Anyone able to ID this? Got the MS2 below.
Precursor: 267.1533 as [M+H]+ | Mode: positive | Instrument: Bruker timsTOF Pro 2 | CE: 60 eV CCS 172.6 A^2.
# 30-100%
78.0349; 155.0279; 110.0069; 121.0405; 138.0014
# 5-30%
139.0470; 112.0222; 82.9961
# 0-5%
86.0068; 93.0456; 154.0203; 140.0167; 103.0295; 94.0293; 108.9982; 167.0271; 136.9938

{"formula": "C14H22N2OS", "smiles": "CCSc1ccc(C(=O)NC(C)C(C)(C)C)cn1"}
